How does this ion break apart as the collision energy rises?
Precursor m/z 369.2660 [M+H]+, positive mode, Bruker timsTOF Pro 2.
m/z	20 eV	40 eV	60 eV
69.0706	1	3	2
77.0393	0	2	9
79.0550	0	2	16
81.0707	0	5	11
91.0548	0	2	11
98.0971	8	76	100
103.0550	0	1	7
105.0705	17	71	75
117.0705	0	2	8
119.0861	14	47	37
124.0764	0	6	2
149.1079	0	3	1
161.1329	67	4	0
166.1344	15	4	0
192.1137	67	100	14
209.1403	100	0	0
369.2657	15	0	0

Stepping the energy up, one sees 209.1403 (C10H17N4O+) lose its lead to 98.0971 (C6H12N+).
Q: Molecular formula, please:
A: C22H32N4O
Q: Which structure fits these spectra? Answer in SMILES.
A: CC(C)(C)C(NC(=O)N1CCC(Cn2cccn2)CC1)c1cccc(C)c1
